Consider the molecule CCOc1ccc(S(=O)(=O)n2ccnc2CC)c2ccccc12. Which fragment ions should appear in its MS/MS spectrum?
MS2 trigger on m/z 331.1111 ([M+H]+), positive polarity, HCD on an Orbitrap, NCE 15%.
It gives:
<peaks>
235.0423: 1.000 "C12H11O3S+"
331.1109: 0.254 "C17H19N2O3S+"
187.0752: 0.166
171.0804: 0.106 "C12H11O+"
189.0909: 0.029
</peaks>
